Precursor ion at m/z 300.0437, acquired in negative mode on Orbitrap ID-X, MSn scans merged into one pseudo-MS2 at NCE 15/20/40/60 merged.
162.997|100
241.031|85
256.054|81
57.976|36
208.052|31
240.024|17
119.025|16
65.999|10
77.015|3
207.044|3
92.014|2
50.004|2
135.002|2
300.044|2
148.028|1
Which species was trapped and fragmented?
[M-H]-
Possible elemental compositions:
C8H12N7O2PS (-0.3 ppm), C7H14ClFN5O3P (+1.0 ppm), C9H18Cl2N3O2P (-1.3 ppm), C14H11N3O3S (-3.8 ppm); 26 CHNOPSFCl formulas within 5 ppm
Molecular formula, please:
C14H11N3O3S
Neutral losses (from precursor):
CO2 (carbon dioxide) to 256.054
Assigned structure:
COc1ccc2nc(Sc3ncccc3C(=O)O)[nH]c2c1
Known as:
2-[(6-methoxy-1H-1,3-benzodiazol-2-yl)sulfanyl]pyridine-3-carboxylic acid
